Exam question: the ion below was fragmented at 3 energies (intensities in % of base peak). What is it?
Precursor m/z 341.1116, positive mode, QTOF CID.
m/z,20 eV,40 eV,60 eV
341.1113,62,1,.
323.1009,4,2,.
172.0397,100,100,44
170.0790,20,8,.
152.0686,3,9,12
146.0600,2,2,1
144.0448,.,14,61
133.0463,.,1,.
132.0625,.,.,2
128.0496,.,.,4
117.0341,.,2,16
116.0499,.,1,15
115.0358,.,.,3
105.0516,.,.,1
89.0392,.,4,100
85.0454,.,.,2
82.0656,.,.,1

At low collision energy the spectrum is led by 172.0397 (C10H6NO2+); at high energy, 89.0392 (C4H6FO+) takes over.
ADDUCT	[M+H]+
FRAGMENTS	172.0397 C10H6NO2+; 170.0790 C6H11F3NO+; 152.0686 C6H9F3N+; 144.0448 C9H6NO+; 116.0499 C8H6N+; 89.0392 C4H6FO+
FORMULA	C16H15F3N2O3
SMILES	O=C(c1c[nH]c(=O)c2ccccc12)N1CCC(C(F)(F)F)C1CO
